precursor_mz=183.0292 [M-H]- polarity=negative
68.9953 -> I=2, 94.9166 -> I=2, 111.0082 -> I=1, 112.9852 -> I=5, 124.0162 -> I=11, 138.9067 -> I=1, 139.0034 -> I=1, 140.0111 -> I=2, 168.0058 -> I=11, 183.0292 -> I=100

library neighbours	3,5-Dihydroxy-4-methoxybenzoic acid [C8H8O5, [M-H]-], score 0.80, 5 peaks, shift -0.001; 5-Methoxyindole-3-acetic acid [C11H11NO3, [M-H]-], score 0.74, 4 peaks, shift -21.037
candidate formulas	C6H10F2O2S (-2.6 ppm), C9H9FOS (+3.6 ppm), C8H8O5 (-3.8 ppm)
formula	C8H8O5
fragments	168.0058 C7H4O5-; 124.0162 C6H4O3-
class	Benzoic acids and derivatives
smiles	COC(=O)c1cc(O)c(O)c(O)c1
name	Methyl gallate
instrument	Orbitrap ID-X
collision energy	NCE 20%
